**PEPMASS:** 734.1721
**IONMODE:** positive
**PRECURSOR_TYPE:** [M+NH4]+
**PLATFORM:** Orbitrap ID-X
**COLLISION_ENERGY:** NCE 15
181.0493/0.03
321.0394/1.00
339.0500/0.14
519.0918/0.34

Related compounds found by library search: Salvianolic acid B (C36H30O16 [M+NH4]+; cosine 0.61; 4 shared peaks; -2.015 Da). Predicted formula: C36H28O16. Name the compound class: Phenylpropanoids and polyketides > 2-arylbenzofuran flavonoids. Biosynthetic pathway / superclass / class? Shikimates and Phenylpropanoids / Lignans / Neolignans. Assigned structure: O=C(C=Cc1cc(O)c2oc(-c3ccc(O)c(O)c3)c(C(=O)OC(Cc3ccc(O)c(O)c3)C(=O)O)c2c1)OC(Cc1ccc(O)c(O)c1)C(=O)O. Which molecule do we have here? Schizotenuin A. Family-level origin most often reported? Lamiaceae.
